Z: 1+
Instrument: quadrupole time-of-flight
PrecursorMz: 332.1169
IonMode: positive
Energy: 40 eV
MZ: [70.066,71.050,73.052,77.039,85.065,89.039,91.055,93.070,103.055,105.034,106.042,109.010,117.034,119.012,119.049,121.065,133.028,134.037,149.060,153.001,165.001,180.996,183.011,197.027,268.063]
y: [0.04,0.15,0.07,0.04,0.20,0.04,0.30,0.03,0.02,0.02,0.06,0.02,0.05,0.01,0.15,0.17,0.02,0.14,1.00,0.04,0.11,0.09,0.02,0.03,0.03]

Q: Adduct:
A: [M+H]+
Q: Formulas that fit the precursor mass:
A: C14H21NO6S (+2.0 ppm), C14H18FNO7 (+8.7 ppm), C9H19F2N5O4S (-8.9 ppm); 58 CHNOPSFCl formulas within 10 ppm
Q: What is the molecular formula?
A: C14H21NO6S
Q: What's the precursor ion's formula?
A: C14H22NO6S+
Q: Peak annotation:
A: 149.060 C9H9O2+, 121.065 C8H9O+, 91.055 C7H7+, 85.065 C5H9O+, 71.050 C4H7O+
Q: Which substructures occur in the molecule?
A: ester; alcohol; methoxy; sulfonamide; benzene ring
Q: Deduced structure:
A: COCC(CCO)NS(=O)(=O)c1cccc(C(=O)OC)c1C
